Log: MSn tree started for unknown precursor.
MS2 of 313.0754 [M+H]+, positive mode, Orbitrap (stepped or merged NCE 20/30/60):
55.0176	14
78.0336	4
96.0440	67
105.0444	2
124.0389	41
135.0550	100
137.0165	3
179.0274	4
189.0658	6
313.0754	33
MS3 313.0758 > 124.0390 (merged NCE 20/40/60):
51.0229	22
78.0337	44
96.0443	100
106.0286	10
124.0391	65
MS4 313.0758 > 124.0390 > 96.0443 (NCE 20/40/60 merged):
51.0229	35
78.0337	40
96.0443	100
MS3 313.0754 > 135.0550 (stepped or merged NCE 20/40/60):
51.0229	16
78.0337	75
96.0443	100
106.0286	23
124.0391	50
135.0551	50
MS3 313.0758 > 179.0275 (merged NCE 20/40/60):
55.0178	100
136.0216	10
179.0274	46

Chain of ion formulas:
C15H13N4O2S+ -(C8H6N2OS)-> C7H7N2O+
C15H13N4O2S+ -(C7H6N2O)-> C8H7N2OS+
{"formula": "C15H12N4O2S", "smiles": "O=C(c1cccnc1)N1CC(c2nc(-c3ccsc3)no2)C1"}
